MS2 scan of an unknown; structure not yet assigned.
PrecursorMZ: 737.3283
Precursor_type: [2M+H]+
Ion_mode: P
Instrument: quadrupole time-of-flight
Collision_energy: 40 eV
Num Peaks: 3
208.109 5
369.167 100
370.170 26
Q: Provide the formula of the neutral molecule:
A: C18H20N6O3
Q: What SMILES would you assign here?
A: Cn1c(N2CCC(NC(=O)c3ccn4nccc4c3)C2)cc(=O)n(C)c1=O
